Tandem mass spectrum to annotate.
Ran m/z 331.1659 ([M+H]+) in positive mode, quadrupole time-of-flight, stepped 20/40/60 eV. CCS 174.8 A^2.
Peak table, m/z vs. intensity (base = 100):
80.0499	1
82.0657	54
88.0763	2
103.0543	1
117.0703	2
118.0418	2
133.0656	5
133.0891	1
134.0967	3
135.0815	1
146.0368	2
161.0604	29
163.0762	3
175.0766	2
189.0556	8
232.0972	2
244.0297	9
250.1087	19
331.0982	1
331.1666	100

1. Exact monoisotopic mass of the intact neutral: 330.1580
2. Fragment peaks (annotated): 250.1087 C13H16NO4+, 189.0556 C11H9O3+, 161.0604 C10H9O2+, 133.0656 C9H9O+, 82.0657 C5H8N+
3. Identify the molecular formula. C18H22N2O4
4. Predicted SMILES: COc1ccc2c(CC(=O)N3CCOC4(CCNC4)C3)coc2c1
5. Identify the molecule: 2-(6-methoxy-1-benzofuran-3-yl)-1-{6-oxa-2,9-diazaspiro[4.5]decan-9-yl}ethan-1-one
